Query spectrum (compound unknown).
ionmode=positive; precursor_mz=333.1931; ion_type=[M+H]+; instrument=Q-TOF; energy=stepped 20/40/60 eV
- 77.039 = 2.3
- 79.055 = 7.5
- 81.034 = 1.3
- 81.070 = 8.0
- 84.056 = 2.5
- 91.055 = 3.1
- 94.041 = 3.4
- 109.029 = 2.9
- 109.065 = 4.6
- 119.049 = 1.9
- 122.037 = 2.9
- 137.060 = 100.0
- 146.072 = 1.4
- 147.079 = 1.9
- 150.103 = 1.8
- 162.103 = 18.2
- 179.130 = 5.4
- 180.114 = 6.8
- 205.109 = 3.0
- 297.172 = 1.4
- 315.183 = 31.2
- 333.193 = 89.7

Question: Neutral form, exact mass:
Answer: 332.1848
Question: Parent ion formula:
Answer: C17H25N4O3+
Question: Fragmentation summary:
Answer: 315.183 C17H23N4O2+; 180.114 C9H14N3O+; 179.130 C9H15N4+; 162.103 C9H12N3+; 137.060 C8H9O2+; 109.065 C7H9O+; 81.070 C6H9+; 79.055 C6H7+
Question: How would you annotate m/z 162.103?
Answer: C9H12N3+
Question: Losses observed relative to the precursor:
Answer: H2O (water) to 315.183
Question: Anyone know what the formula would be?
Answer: C17H24N4O3
Question: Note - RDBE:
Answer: 8
Question: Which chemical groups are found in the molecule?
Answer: amide; alcohol; furan
Question: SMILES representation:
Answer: CC(C)c1occc1C(=O)NCC1CC(c2nncn2C)CC1O
